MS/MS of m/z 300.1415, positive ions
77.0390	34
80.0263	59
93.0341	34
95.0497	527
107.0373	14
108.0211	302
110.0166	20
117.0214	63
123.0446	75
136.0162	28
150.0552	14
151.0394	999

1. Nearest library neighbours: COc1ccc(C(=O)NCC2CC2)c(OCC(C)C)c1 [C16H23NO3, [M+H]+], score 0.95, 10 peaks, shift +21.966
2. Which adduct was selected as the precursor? [M+H]+
3. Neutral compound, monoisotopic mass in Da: 299.1333
4. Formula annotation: C15H19F2NO3
5. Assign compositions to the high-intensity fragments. 151.0394 C8H7O3+; 123.0446 C7H7O2+; 117.0214 C7H3NO+
6. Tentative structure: c1cc(C(=O)NCC2(C)CCC2)c(OC(F)F)cc1OC
7. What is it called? 2-(difluoromethoxy)-4-methoxy-N-[(1-methylcyclobutyl)methyl]benzamide
8. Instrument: Bruker timsTOF Pro 2
9. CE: 60 eV
10. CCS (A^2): 165.9
